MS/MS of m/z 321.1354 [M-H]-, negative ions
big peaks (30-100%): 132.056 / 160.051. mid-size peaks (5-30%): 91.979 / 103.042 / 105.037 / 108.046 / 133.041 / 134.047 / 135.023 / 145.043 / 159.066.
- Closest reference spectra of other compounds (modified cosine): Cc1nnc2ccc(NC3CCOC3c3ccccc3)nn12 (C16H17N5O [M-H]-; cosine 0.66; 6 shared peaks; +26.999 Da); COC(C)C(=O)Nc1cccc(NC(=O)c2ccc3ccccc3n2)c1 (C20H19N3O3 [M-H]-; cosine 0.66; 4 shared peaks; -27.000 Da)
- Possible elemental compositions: C18H18N4O2 (-0.9 ppm), C16H23N2O3P (-6.1 ppm), C16H17F3N4 (+6.7 ppm), C10H19FN6O5 (+8.0 ppm), C10H23ClN8S (-8.7 ppm); 37 CHNOPSFCl formulas within 10 ppm
- Deduce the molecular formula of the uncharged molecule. C18H18N4O2
- Composition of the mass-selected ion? C18H17N4O2-
- Formula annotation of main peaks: 160.051 C8H6N3O-, 132.056 C7H6N3-, 103.042 C7H5N-
- Lost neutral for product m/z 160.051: C10H11NO
- What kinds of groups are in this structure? amide, benzene ring
- SMILES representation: Cc1ccccc1CNC(=O)COc1cccc(-n2cncn2)c1
- Instrument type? Bruker timsTOF Pro 2
- Collision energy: 60 eV
- Collision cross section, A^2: 175.8
